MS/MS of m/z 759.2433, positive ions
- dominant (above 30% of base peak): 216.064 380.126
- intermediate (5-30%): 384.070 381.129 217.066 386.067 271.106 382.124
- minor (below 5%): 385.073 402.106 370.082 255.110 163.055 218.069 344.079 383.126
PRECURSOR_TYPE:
[2M+H]+
Monoisotopic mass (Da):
379.1177
Assigned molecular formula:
C15H20F3N3O3S
Sum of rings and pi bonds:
6
What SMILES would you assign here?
CN(C)S(=O)(=O)N(Cc1ccc(C(=O)NCC(F)(F)F)cc1)C1CC1
Name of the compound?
4-{[cyclopropyl(dimethylsulfamoyl)amino]methyl}-N-(2,2,2-trifluoroethyl)benzamide
MS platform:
Bruker timsTOF Pro 2
CE:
40 eV
Collision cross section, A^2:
248.1
